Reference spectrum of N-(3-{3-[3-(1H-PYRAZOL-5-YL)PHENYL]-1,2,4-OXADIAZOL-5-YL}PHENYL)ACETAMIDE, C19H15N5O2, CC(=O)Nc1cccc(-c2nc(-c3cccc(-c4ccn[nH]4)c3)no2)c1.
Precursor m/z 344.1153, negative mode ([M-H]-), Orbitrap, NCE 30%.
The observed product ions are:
Ion m/z,Rel. Int.
344.1142,65
316.1084,16
302.1037,100
210.0220,27
183.0666,21
168.0560,17
159.0555,31
